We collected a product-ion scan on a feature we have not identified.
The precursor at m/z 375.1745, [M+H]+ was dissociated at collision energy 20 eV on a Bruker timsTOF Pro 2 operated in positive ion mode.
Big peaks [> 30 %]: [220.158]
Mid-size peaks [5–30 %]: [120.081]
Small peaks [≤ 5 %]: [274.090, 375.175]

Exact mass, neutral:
374.1664
Report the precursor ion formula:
C20H27N2O3S+
Main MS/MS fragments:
220.158 C13H20N2O+, 120.081 C8H10N+
Propose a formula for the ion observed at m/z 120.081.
C8H10N+
The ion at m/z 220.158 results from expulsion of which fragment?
C7H7O2S
Formula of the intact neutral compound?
C20H26N2O3S
How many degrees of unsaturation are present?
9
Which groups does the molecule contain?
amide, aniline nitrogen, sulfonamide, benzene ring
In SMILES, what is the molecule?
CCCNC(=O)CCN(c1ccc(C)cc1)S(=O)(=O)c1ccc(C)cc1
Compound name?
3-[N-(4-methylphenyl)-4-methylbenzenesulfonamido]-N-propylpropanamide
